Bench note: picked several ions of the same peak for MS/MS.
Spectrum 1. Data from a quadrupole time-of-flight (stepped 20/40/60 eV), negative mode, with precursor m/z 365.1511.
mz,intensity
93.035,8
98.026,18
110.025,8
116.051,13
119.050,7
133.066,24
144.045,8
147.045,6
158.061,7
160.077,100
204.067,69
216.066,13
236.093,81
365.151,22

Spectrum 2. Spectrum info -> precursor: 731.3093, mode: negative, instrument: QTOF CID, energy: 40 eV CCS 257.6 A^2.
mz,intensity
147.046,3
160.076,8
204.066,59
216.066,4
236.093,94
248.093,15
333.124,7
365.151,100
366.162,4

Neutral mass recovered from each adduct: 366.1584 from 365.1511 as [M-H]-; 366.1583 from 731.3093 as [2M-H]-.
Which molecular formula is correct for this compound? C21H22N2O4. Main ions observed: from the [M-H]- precursor, 236.093 C12H14NO4-, 204.067 C11H10NO3-, 160.077 C10H10NO-, 133.066 C9H9O-, 98.026 C4H4NO2-. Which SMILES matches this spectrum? COC(=O)C(Cc1c[nH]c2ccccc12)NC(=O)CCc1ccccc1O.
